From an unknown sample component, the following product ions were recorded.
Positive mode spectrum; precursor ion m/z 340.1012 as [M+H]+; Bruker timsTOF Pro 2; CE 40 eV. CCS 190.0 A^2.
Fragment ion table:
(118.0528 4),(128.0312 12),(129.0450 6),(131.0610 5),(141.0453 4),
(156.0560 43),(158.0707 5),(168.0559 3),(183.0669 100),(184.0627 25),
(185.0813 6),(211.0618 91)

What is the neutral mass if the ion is [M+H]+? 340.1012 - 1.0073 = 339.0939 Da.
Of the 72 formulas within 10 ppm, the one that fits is C17H11F2N5O (+2.2 ppm, RDBE 14).
Given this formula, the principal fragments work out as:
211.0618 C11H7N4O+, loss of C6H5F2N
185.0813 C10H9N4+, loss of C7H3F2NO
183.0669 C10H7N4+, loss of C7H5F2NO
168.0559 C10H6N3+, loss of C7H6F2N2O
158.0707 C9H8N3+, loss of C8H4F2N2O
156.0560 C9H6N3+, loss of C8H6F2N2O
128.0312 C6H4F2N+, loss of C11H8N4O
Which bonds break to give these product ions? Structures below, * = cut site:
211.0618 *C(=O)c1cccc(-n2ncc(C#N)c2N)c1
185.0813 *c1cccc(-n2ncc(C#N)c2N)c1
183.0669 *c1cccc(-n2ncc(C#N)c2N)c1
168.0559 *c1cccc(-n2ncc(C#N)c2*)c1
These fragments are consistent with 3-(5-amino-4-cyano-1H-pyrazol-1-yl)-N-(3,4-difluorophenyl)benzamide, C17H11F2N5O (N#Cc1cnn(-c2cccc(C(=O)Nc3ccc(F)c(F)c3)c2)c1N).
